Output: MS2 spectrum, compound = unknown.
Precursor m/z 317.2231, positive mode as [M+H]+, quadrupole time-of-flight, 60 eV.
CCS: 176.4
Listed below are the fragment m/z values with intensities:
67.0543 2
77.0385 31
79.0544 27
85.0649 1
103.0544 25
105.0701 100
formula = C19H28N2O2
smiles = CC(c1ccccc1)N(CC1CCC1)C(=O)NC1CCOCC1
name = 1-(cyclobutylmethyl)-3-(oxan-4-yl)-1-(1-phenylethyl)urea
